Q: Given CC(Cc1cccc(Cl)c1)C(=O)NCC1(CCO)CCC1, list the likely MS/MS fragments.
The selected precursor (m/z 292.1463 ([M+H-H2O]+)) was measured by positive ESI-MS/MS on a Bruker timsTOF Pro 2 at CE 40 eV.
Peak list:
[67.0539, 0.03] (C5H7+), [93.0712, 0.04] (C7H9+), [95.0853, 0.10] (C7H11+), [112.1122, 0.03] (C7H14N+), [125.0154, 1.00] (C7H6Cl+), [153.0466, 0.11] (C9H10Cl+).
